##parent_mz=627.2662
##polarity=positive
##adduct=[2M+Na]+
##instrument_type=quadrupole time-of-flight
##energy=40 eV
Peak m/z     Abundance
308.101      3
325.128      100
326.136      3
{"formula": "C15H18N4O3", "precursor_ion": "C30H36N8NaO6+", "fragments": "325.128 C15H18N4NaO3+"}
